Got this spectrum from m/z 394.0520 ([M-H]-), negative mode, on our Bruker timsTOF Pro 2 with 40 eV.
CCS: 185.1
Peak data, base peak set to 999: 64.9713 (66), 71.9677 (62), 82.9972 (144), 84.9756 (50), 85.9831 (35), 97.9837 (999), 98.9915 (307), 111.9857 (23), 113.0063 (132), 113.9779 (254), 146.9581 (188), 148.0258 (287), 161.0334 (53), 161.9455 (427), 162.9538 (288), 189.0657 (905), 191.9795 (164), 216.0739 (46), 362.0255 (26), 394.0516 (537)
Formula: C14H16F3N3O3S2
Smiles: COc1ccsc1S(=O)(=O)NCC1CCc2nc(C(F)(F)F)cn2C1
